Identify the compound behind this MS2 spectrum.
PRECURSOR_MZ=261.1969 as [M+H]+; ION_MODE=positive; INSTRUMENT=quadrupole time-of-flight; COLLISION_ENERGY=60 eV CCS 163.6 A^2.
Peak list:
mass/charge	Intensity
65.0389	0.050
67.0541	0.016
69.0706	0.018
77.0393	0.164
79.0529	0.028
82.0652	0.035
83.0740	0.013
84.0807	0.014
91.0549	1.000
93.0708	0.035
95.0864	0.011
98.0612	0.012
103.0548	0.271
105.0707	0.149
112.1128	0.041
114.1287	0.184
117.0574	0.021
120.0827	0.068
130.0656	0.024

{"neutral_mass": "260.1889", "fragments": "114.1287 C7H16N+, 105.0707 C8H9+, 103.0548 C8H7+, 91.0549 C7H7+, 77.0393 C6H5+", "formula": "C16H24N2O", "name": "3-amino-1-(azocan-1-yl)-2-phenylpropan-1-one", "smiles": "NCC(C(=O)N1CCCCCCC1)c1ccccc1"}
